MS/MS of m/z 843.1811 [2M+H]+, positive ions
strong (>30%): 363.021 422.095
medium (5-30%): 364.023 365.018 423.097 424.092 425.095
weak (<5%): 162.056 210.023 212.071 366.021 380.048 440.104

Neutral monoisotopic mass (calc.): 421.0863
Elemental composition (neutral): C19H20ClN3O4S
Compound: 4-chloro-3-(2-oxo-1,2,3,4-tetrahydroquinoline-6-sulfonamido)-N-(propan-2-yl)benzamide
Annotated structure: O=S(=O)(Nc1cc(C(=O)NC(C)C)ccc1Cl)c1ccc2c(c1)CCC(=O)N2
MS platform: Bruker timsTOF Pro 2
CE: stepped 20/40/60 eV
CCS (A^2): 277.6
